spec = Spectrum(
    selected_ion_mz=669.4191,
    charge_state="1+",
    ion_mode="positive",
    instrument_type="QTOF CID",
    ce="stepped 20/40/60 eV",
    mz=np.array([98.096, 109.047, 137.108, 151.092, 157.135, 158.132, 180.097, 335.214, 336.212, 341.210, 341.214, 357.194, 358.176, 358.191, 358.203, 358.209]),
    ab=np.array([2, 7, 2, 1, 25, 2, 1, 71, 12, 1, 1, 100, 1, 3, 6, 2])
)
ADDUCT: [2M+H]+
NEUTRAL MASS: 334.2057
FORMULA: C19H27FN2O2
FRAGMENTS: 157.135 C8H17N2O+
SMILES: CC(=O)NCC1CCN(C(=O)C(C)CCc2ccccc2F)CC1
